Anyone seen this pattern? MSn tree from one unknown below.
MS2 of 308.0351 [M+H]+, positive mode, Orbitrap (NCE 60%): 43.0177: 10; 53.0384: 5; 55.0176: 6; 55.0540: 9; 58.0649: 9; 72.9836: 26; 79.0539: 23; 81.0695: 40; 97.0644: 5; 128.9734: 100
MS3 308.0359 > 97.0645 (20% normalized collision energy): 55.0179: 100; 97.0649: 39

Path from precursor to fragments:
C11H15ClNO5S+ -(C5H6ClNO4S)-> C6H9O+
1. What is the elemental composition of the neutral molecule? C11H14ClNO5S
2. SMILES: O=C(NS(=O)(=O)CC1CCCCO1)c1ccc(Cl)o1
